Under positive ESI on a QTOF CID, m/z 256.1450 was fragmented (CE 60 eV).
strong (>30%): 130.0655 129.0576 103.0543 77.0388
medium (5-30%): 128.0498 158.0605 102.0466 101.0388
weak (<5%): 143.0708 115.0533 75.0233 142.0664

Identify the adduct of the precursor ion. [M+H]+. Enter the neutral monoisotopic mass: 255.1372. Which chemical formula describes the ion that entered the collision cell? C15H18N3O+. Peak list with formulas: 158.0605 C10H8NO+; 130.0655 C9H8N+; 129.0576 C9H7N+; 128.0498 C9H6N+; 77.0388 C6H5+. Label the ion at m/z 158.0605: C10H8NO+. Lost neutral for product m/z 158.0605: C5H10N2. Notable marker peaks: 77.0388 = phenyl. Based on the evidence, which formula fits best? C15H17N3O. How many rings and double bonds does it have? 9. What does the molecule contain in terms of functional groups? amide, secondary amine, benzene ring, pyridine, piperazine. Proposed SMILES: CC1CN(C(=O)c2cccc3ncccc23)CCN1.
